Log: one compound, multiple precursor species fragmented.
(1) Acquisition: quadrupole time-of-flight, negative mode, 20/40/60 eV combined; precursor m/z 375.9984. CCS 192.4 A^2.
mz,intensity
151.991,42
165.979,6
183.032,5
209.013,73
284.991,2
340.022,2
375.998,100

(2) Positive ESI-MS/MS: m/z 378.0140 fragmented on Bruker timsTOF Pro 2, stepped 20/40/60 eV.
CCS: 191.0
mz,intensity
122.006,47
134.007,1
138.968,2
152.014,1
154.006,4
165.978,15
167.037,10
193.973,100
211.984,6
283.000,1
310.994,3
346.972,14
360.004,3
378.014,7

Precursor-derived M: 377.0057 from 375.9984 as [M-H]-; 377.0067 from 378.0140 as [M+H]+.
Provide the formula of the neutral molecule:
C16H12ClN3O2S2
Write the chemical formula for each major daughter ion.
from the [M-H]- precursor, 209.013 C9H6ClN2O2-; 183.032 C8H8ClN2O-; 165.979 C7H4NS2-; 151.991 C7H3ClNO-
Annotated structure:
C(=O)(Nc1cc(C(=O)NC)ccc1Cl)c1csc(-c2cccs2)n1
